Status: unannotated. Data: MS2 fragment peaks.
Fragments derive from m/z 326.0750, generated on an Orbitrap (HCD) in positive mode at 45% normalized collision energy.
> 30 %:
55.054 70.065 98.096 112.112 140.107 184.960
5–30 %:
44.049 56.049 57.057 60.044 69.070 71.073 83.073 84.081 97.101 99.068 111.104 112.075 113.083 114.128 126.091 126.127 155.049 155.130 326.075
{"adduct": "[M+H]+", "fragments": "184.960 C7H6BrO+; 140.107 C8H14NO+; 98.096 C6H12N+; 70.065 C4H8N+; 55.054 C4H7+", "diagnostic_ions": "84.081 = tetrahydropyridinium (piperidine type)", "formula": "C15H20BrNO2", "smiles": "c1(OCC(=O)N2C(C)CCCC2C)ccc(Br)cc1"}
